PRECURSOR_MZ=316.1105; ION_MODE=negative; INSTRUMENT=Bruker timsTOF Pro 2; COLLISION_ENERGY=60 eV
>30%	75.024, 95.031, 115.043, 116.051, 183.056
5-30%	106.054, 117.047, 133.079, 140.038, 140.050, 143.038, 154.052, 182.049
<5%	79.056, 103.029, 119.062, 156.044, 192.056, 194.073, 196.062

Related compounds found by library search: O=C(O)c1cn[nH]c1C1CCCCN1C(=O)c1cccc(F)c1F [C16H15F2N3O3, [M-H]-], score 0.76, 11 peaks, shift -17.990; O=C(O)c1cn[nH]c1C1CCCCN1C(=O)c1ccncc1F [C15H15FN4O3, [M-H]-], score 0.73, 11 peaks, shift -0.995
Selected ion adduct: [M-H]-
Formulas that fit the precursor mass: C10H24ClN3O4S (+0.5 ppm), C16H16FN3O3 (+0.7 ppm), C18H20ClNO2 (-1.5 ppm), C8H20FN5O5S (+2.7 ppm); 52 CHNOPSFCl formulas within 10 ppm
Empirical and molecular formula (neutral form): C16H16FN3O3
Assign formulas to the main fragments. 116.051 C8H6N-; 95.031 C6H4F-; 75.024 C6H3-
Which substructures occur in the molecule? carboxylic acid, amide, benzene ring, piperidine, pyrazole, aryl fluoride
Deduced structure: c1(C2CCCCN2C(=O)c2ccccc2F)[nH]ncc1C(=O)O
